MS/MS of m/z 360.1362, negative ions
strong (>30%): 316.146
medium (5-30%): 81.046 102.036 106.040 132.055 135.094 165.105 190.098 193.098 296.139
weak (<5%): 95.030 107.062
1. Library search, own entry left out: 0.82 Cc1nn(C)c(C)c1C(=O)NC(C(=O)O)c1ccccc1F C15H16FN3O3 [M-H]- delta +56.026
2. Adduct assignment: [M-H]-
3. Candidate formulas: C18H20FN3O4 (-0.9 ppm), C19H21F2N3S (+2.9 ppm), C12H27NO9S (+7.8 ppm); 81 CHNOPSFCl formulas within 10 ppm
4. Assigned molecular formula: C18H20FN3O4
5. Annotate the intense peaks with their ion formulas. 316.146 C17H19FN3O2-, 193.098 C10H13N2O2-, 190.098 C10H12N3O-
6. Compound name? 2-(2-fluorophenyl)-2-{[5-methyl-1-(oxan-4-yl)-1H-pyrazol-4-yl]formamido}acetic acid
7. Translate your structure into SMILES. Cc1c(C(=O)NC(C(=O)O)c2ccccc2F)cnn1C1CCOCC1
8. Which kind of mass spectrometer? Bruker timsTOF Pro 2
9. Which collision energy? 20/40/60 eV combined
10. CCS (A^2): 276.9
